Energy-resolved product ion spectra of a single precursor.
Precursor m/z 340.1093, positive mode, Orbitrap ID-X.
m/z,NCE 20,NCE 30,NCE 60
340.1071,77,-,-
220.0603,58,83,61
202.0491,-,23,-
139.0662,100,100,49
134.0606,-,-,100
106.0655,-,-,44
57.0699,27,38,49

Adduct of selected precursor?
[M+H]+
For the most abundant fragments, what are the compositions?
202.0491 C11H8NO3+; 139.0662 C7H8FN2+; 106.0655 C7H8N+
Identify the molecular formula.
C18H14FN3O3
Annotated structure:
Cn1c(=O)c(C(=O)NN=Cc2cccc(F)c2)c(O)c2ccccc21
